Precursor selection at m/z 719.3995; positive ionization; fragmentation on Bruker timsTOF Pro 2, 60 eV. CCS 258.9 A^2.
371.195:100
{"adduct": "[2M+Na]+", "neutral_mass": "348.2049", "formula": "C19H28N2O4", "fragments": "371.195 C19H28N2NaO4+", "rdbe": "7"}
